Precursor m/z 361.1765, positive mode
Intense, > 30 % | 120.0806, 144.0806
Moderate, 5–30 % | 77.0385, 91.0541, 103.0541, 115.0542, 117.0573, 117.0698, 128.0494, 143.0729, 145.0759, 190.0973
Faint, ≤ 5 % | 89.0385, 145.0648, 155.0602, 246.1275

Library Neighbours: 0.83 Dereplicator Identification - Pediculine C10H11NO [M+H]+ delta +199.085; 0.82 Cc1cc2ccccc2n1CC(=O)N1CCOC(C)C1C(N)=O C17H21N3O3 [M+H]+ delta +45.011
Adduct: [M+H]+
Neutral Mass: 360.1699
Formula: C20H20N6O
Diagnostic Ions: 91.0541 = benzyl/tropylium, 77.0385 = phenyl
Smiles: O=C(NCCc1c[nH]c2ccccc12)C(Cn1cnnn1)c1ccccc1
Instrument: Orbitrap ID-X, MSn scans merged into one pseudo-MS2
Collision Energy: NCE 15/20/40/60 merged
